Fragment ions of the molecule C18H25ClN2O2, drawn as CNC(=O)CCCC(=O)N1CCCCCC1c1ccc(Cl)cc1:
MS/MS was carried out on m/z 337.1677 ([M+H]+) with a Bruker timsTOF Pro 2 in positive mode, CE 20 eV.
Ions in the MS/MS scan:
100.077 ... 30 = C5H10NO+, 114.056 ... 21 = C5H8NO2+, 125.016 ... 28 = C7H6Cl+, 128.072 ... 249 = C6H10NO2+, 210.105 ... 105 = C12H17ClN+, 278.131 ... 44 = C16H21ClNO+, 306.126 ... 1000 = C17H21ClNO2+, 337.169 ... 297 = C18H26ClN2O2+
Collision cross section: 182.0
